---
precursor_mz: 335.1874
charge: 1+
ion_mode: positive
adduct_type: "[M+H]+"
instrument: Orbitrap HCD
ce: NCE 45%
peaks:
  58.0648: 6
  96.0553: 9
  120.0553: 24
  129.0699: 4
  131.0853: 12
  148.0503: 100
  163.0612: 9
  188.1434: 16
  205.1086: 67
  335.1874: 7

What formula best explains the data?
C20H22N4O
Best-matching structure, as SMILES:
CCCN(C(=O)c1ccc2nncn2c1)C1CCc2ccccc2C1
